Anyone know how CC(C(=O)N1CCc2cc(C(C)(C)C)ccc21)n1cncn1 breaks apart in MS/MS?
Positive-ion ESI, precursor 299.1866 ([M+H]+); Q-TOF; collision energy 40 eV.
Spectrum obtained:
strong (>30%): 202.160 [C14H20N+] 174.092 [C11H12NO+] 146.097 [C10H12N+]
medium (5-30%): 187.136 [C13H17N+] 159.069 186.129 [C13H16N+]
weak (<5%): 156.081 [C11H10N+] 172.113 [C12H14N+] 129.071 [C10H9+] 132.081 118.066 [C8H8N+] 131.074
Collision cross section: 185.0
